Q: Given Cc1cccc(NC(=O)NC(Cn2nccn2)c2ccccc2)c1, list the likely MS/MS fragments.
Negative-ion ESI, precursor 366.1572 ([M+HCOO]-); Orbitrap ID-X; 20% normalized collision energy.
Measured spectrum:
strong (>30%): 44.9976 68.0247 106.0655 251.1180
medium (5-30%): 118.0654
weak (<5%): 41.9979 320.1509
